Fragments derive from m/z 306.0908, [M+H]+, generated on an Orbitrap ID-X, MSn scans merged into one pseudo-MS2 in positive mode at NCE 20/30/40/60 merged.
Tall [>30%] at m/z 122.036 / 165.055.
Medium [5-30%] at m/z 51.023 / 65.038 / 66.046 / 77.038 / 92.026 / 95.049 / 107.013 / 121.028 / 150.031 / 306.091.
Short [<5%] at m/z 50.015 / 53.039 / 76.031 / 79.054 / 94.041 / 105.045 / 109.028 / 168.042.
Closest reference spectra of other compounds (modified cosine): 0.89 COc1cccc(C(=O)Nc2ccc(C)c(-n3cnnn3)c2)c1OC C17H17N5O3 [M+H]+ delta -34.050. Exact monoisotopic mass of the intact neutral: 305.0834. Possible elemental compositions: C8H14F3N3O6 (+0.2 ppm), C14H15N3O3S (+0.4 ppm), C8H21Cl2N5OS (-2.8 ppm), C11H16FN3O4S (-3.4 ppm), C8H18Cl2FN5O2 (+4.5 ppm); 28 CHNOPSFCl formulas within 5 ppm. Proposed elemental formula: C14H15N3O3S. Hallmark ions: 77.038 = phenyl. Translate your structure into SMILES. COc1cccc(C(=O)Nc2nnc(C3CC3)s2)c1OC.
